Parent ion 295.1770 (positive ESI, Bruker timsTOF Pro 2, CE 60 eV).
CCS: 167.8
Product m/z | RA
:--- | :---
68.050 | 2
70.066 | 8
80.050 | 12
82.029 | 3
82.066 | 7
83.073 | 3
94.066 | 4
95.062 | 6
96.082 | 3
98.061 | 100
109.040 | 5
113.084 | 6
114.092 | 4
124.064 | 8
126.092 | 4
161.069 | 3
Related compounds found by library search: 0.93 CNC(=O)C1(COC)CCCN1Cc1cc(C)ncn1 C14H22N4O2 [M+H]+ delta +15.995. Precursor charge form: [M+H]+. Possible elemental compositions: C14H22N4O3 (+1.8 ppm), C13H27ClN2O3 (-4.4 ppm), C13H26O7 (+6.4 ppm), C12H19FN8 (-6.6 ppm), C11H26N4O3S (-9.6 ppm); 13 CHNOPSFCl formulas within 10 ppm. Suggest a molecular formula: C14H22N4O3. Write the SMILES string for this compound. CNC(=O)C1(COC)CCCN1Cc1ccnc(OC)n1. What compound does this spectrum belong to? 2-(methoxymethyl)-1-[(2-methoxypyrimidin-4-yl)methyl]-N-methylpyrrolidine-2-carboxamide.
